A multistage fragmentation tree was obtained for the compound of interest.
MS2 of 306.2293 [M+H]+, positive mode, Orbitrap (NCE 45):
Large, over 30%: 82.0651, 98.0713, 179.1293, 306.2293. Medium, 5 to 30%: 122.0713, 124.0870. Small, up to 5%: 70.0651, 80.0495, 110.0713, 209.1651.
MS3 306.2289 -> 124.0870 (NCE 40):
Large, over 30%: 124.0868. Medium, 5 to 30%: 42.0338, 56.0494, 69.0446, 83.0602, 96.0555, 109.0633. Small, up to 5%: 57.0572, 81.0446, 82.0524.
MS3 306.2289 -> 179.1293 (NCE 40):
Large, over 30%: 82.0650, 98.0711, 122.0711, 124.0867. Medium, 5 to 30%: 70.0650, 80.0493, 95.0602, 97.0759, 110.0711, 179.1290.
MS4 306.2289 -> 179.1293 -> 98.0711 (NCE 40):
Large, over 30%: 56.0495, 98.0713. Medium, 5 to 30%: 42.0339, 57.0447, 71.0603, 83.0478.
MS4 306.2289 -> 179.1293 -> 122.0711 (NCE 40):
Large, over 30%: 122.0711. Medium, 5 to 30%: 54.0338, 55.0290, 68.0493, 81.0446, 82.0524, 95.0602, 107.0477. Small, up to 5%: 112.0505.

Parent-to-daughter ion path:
C16H28N5O+ -(C10H18N2O)-> C6H10N3+
C16H28N5O+ -(C7H13NO)-> C9H15N4+ -(C5H7N)-> C4H8N3+
C16H28N5O+ -(C7H13NO)-> C9H15N4+ -(C3H7N)-> C6H8N3+
- Best-fit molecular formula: C16H27N5O
- Best-matching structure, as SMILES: Cn1ccnc1N1CCN(CC(=O)NC2CCCCC2)CC1
